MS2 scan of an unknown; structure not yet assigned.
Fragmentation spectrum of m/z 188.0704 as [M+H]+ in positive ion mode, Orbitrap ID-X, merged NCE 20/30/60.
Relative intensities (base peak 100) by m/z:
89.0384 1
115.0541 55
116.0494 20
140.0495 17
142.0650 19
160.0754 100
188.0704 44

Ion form [M+H]+; neutral M computed as 188.0704 - 1.0073 = 187.0631.
Accurate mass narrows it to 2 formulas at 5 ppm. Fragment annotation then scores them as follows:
C11H9NO2 -1.1 ppm, 100%
C6H10ClN5 +3.5 ppm, 0%
m/z 160.0754 cannot arise from C6H10ClN5, but from C11H9NO2 it is readily C10H10NO+.
Selected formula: C11H9NO2 (error -1.1 ppm, RDBE 8).
Fragment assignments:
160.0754 C10H10NO+, loss of carbon monoxide (CO)
142.0650 C10H8N+, loss of formic acid (or H2O + CO) (CH2O2)
140.0495 C10H6N+, loss of CH4O2
Assigned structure c1cccc2nc(C(=O)O)cc(C)c12; molecular formula C11H9NO2.
